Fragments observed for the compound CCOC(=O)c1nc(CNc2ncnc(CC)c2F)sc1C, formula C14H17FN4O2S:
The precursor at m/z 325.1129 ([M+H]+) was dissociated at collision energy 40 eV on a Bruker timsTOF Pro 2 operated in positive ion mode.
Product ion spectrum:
82.996(4), 110.007(17), 125.052(3) = C6H6FN2+, 126.002(6), 127.055(3), 138.002(86), 142.079(17) = C6H9FN3+, 154.078(100) = C7H9FN3+, 156.012(17) = C6H6NO2S+, 184.044(10) = C8H10NO2S+, 197.043(4), 198.050(9), 218.096(3), 222.037(3), 231.071(12), 251.077(29) = C11H12FN4S+
Collision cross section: 175.9
